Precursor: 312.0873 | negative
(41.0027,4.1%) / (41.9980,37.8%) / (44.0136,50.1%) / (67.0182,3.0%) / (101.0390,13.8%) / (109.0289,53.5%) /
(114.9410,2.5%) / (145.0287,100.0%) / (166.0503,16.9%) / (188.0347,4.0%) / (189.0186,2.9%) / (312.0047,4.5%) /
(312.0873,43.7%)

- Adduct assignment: [M-H]-
- Possible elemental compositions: C9H16F5NO5 (-0.9 ppm), C17H15NO5 (-1.4 ppm), C10H15N7O3S (-3.6 ppm); 25 CHNOPSFCl formulas within 5 ppm
- what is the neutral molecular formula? C17H15NO5
- What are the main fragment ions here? 188.0347 C10H6NO3-, 166.0503 C8H8NO3-, 145.0287 C9H5O2-, 109.0289 C6H5O2-, 101.0390 C8H5-, 44.0136 CH2NO-, 41.9980 CNO-, 41.0027 C2HO-
- What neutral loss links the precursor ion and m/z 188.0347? C7H8O2
- Please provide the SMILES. O=C(NCCC(O)c1ccco1)c1cc(=O)c2ccccc2o1
- Instrument: Orbitrap ID-X
- Energy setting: merged NCE 20/30/60
